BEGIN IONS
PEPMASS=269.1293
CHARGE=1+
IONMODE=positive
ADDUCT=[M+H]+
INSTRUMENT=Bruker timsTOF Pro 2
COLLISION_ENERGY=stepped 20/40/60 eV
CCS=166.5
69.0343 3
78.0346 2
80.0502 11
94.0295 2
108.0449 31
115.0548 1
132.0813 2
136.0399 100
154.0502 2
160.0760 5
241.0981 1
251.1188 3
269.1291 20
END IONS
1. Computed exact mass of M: 268.1212
2. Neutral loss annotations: H2O (water) to 251.1188
3. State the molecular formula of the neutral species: C16H16N2O2
4. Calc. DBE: 10
5. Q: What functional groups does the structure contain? amide, benzene ring
6. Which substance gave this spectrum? 5-cyclopropyl-N-(2,3-dihydro-1H-inden-5-yl)-1,3-oxazole-4-carboxamide
7. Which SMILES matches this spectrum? O=C(Nc1ccc2c(c1)CCC2)c1ncoc1C1CC1
